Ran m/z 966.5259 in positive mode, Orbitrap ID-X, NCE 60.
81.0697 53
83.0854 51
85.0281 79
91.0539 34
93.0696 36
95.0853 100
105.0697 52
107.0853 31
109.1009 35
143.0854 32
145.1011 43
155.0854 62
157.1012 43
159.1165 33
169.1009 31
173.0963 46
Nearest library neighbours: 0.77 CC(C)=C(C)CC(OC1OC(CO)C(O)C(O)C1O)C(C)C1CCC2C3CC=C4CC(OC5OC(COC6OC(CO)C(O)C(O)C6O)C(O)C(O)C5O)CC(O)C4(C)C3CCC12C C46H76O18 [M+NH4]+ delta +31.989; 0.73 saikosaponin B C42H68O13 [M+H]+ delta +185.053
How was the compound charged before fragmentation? [M+NH4]+
Assigned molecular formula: C46H76O20
Fragment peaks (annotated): 95.0853 C7H11+, 93.0696 C7H9+, 85.0281 C4H5O2+, 83.0854 C6H11+, 81.0697 C6H9+
What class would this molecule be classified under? Steroids and steroid derivatives / Steroidal glycosides
Proposed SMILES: C(C(C)=C(C)C)C(O)C(C)C1CCC2C3C4OC4C4(O)CC(OC5OC(CO)C(OC6OC(CO)C(OC7OC(CO)C(O)C(O)C7O)C(O)C6O)C(O)C5O)CC(O)C4(C)C3CCC12C
